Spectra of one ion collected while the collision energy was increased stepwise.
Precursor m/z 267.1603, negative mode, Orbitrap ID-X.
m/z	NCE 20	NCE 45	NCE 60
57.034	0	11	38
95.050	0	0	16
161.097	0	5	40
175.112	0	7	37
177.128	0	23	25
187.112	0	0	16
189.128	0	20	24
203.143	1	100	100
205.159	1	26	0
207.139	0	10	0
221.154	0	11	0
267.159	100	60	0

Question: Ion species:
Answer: [M-H]-
Question: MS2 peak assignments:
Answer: 221.154 C14H21O2-, 205.159 C14H21O-, 203.143 C14H19O-, 189.128 C13H17O-, 187.112 C13H15O-, 177.128 C12H17O-, 175.112 C12H15O-, 161.097 C11H13O-
Question: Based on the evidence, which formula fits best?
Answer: C15H24O4
Question: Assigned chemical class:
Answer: Sesquiterpenoids
Question: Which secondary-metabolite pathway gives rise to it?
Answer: Terpenoids; Sesquiterpenoids
Question: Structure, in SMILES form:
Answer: O=C(O)C(=C)C1CCC2(C)CCC(O)C(C)(O)C2C1
Question: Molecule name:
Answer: 3alpha-hydroxyilicic acid
Question: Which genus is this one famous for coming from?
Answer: Dittrichia
